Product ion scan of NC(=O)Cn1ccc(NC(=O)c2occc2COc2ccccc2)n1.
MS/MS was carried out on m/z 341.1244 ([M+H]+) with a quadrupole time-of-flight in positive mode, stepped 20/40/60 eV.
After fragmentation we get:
91.054	5
118.059	4
119.059	6
122.033	8
140.054	4
146.062	7
147.055	5
148.040	4
173.047	5
174.049	8
185.035	5
190.061	6
201.055	4
202.062	100
247.083	59
341.126	6
